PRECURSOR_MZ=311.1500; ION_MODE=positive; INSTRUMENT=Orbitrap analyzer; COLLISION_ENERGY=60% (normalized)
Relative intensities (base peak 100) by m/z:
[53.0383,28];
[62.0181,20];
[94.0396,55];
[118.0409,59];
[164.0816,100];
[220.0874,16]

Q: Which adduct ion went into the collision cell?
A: [M+H]+
Q: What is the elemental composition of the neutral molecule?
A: C17H18N4O2
Q: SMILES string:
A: CCc1cc(C(=O)Nc2cc(C)ccc2OC)nc2ccnn12
Q: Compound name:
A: 7-ETHYL-N-(2-METHOXY-5-METHYLPHENYL)PYRAZOLO[1,5-A]PYRIMIDINE-5-CARBOXAMIDE
